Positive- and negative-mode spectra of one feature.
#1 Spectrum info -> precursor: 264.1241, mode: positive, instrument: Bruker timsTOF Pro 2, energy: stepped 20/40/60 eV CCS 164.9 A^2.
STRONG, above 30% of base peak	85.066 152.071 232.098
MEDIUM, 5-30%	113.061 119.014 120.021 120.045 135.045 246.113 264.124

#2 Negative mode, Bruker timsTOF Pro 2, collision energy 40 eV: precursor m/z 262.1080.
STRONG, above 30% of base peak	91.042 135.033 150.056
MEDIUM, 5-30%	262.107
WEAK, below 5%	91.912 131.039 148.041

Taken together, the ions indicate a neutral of 263.1168 from 264.1241 as [M+H]+; 263.1153 from 262.1080 as [M-H]-.
What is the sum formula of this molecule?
C14H17NO4
Q: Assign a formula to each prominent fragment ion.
from the [M+H]+ precursor, 232.098 C13H14NO3+, 152.071 C8H10NO2+, 135.045 C8H7O2+, 113.061 C6H9O2+, 85.066 C5H9O+
Identify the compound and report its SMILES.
COC(=O)c1cccc(NC(=O)C2CCOCC2)c1
What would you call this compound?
methyl 3-(oxane-4-amido)benzoate
